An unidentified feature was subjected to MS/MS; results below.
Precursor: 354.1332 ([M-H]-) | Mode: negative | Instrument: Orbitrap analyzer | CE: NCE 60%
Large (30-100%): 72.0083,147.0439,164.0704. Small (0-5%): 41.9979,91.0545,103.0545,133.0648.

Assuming [M-H]-, what neutral mass results? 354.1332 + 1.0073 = 355.1405 Da.
Within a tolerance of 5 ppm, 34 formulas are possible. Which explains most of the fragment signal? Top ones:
C13H18FN7O4 +0.1 ppm, 100%
C14H22N5O4P -1.3 ppm, 100%
C16H17N7O3 +3.3 ppm, 100%
C20H21NO5 -4.2 ppm, 100%
Fragments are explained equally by C20H21NO5 and C16H17N7O3; identified formula C20H21NO5 (-4.2 ppm, RDBE 11).
Sub-formulas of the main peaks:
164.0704 C9H10NO2-, loss of C11H10O3
147.0439 C9H7O2-, loss of C11H13NO3
91.0545 C7H7-, loss of C13H13NO5
72.0083 C2H2NO2-, loss of C18H18O3
41.9979 CNO-, loss of C19H20O4; cyanate
Class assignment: Organic acids and derivatives > Carboxylic acids and derivatives
It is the C20H21NO5 compound drawn as O=C(Cc1ccc2c(c1)OCCCO2)NC(Cc1ccccc1)C(=O)O.
